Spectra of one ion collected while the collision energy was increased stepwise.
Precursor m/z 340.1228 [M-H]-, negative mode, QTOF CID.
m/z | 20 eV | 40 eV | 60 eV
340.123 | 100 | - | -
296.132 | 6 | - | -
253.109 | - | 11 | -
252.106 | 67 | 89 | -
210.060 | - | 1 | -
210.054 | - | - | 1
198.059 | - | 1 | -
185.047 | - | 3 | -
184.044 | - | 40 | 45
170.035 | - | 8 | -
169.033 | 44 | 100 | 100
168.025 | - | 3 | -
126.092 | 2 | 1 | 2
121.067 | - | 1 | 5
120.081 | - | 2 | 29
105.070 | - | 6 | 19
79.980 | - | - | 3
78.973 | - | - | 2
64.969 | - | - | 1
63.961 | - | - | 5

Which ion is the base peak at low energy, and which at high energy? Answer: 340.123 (C16H22NO5S-) and 169.033 (C8H9O2S-), respectively.
- what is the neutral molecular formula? C16H23NO5S
- Exam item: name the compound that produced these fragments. 5-{[3-(1-hydroxyethyl)piperidin-1-yl]sulfonyl}-2,3-dimethylbenzoic acid
- Proposed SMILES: O=S(=O)(c1cc(C)c(C)c(C(=O)O)c1)N1CCCC(C(C)O)C1
